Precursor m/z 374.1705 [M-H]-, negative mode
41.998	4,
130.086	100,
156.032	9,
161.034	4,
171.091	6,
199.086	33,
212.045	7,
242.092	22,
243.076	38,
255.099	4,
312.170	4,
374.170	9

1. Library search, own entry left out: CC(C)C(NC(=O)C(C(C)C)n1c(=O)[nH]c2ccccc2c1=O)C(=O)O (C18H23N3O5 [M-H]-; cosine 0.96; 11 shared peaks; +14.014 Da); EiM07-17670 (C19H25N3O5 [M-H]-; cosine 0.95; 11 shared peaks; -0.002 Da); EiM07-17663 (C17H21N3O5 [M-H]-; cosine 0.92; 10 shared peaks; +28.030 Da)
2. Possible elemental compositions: C13H30ClN3O7 (+1.5 ppm), C23H25N3S (+2.3 ppm), C14H29Cl2F2N5 (+2.6 ppm), C19H25N3O5 (-4.4 ppm); 32 CHNOPSFCl formulas within 5 ppm
3. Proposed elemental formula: C19H25N3O5
4. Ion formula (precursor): C19H24N3O5-
5. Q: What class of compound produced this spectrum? Organic acids and derivatives / Carboxylic acids and derivatives
6. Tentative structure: CCC(C)C(NC(=O)C(C(C)C)n1c(=O)[nH]c2ccccc2c1=O)C(=O)O
7. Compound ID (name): EiM07-17671
8. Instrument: Orbitrap ID-X
9. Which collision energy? stepped or merged NCE 20/30/60
